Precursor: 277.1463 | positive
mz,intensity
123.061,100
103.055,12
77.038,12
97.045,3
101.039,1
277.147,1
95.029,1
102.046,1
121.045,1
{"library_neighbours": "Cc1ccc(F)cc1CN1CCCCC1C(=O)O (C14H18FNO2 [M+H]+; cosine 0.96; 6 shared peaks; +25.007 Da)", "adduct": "[M+H]+", "formula": "C14H17FN4O", "precursor_ion": "C14H18FN4O+", "fragments": "123.061 C8H8F+; 103.055 C8H7+; 97.045 C6H6F+; 77.038 C6H5+", "smiles": "CCCc1nc(C(N)=O)nn1Cc1ccc(F)cc1C", "instrument": "Bruker timsTOF Pro 2", "collision_energy": "20/40/60 eV combined", "ccs": "164.2"}
